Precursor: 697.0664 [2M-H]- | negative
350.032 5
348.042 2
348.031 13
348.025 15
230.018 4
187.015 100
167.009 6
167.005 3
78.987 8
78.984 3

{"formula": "C12H13F2N3O3S2", "groups": "amide, sulfone, thiophene, pyrazole", "name": "3-(difluoromethyl)-N-(1,1-dioxo-1lambda6-thiolan-3-yl)-1-methyl-1H-thieno[2,3-c]pyrazole-5-carboxamide", "smiles": "Cn1nc(C(F)F)c2cc(C(=O)NC3CCS(=O)(=O)C3)sc21", "instrument": "Bruker timsTOF Pro 2", "collision_energy": "60 eV", "ccs": "240.3"}
